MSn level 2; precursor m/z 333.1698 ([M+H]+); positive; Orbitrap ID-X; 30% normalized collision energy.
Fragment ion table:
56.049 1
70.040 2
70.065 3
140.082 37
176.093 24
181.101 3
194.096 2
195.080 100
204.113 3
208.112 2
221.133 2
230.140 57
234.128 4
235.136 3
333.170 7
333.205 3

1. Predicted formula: C20H20N4O
2. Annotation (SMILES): Cc1ccc(-c2ccc(C(=O)N3CC(Cn4ccnn4)C3)cc2)cc1
